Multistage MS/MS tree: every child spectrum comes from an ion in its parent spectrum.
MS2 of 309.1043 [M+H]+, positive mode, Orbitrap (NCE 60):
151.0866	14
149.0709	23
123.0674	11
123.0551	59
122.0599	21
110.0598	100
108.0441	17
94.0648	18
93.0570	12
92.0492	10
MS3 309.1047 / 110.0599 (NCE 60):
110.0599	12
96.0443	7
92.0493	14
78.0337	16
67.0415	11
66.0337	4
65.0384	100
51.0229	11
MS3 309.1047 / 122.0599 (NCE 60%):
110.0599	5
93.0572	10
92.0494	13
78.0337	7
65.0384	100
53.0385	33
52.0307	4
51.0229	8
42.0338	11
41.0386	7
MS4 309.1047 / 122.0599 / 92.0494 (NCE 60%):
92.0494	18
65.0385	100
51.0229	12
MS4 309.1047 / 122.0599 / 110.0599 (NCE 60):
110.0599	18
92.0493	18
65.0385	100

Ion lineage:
C15H15F2N2O3+, minus C9H7F2NO2 gives C6H8NO+
C15H15F2N2O3+, minus C8H7F2NO2 gives C7H8NO+, minus CH2O gives C6H6N+
C15H15F2N2O3+, minus C8H7F2NO2 gives C7H8NO+, minus C gives C6H8NO+
- Neutral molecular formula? C15H14F2N2O3
- Inferred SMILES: COc1ncccc1CNC(=O)COc1ccc(F)c(F)c1
- Record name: 2-(3,4-DIFLUOROPHENOXY)-N-[(2-METHOXYPYRIDIN-3-YL)METHYL]ACETAMIDE
